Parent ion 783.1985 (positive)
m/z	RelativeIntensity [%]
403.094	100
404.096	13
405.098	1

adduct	[2M+Na]+
formula	C17H20N2O6S
fragments	403.094 C17H20N2NaO6S+
instrument	Bruker timsTOF Pro 2
collision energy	20 eV
ccs	258.8
